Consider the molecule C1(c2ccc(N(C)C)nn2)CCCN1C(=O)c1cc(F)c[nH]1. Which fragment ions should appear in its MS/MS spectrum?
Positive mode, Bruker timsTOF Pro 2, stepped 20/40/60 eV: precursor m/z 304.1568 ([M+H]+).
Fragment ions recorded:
106.065	68
124.087	149
131.061	82
133.076	151
161.095	169
164.119	260
176.119	924
193.145	999
219.125	105
304.157	622
